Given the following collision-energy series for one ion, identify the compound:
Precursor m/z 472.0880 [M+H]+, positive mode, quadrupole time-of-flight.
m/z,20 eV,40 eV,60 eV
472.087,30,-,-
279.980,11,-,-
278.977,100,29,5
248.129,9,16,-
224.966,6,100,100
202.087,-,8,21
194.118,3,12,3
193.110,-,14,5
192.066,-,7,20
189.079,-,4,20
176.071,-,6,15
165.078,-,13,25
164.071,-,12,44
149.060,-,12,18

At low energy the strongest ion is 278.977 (C11H8BrN2O2+), but at high energy 224.966 (C8H6BrN2O+) outgrows it.
FRAGMENTS: 278.977 C11H8BrN2O2+; 248.129 C14H18NO3+; 224.966 C8H6BrN2O+; 202.087 C12H12NO2+; 194.118 C11H16NO2+; 193.110 C11H15NO2+; 192.066 C10H10NO3+; 189.079 C11H11NO2+
FORMULA: C22H22BrN3O4
SMILES: CCOc1cc2c(cc1NC(=O)CCn1cnc3ccc(Br)cc3c1=O)OC(C)C2
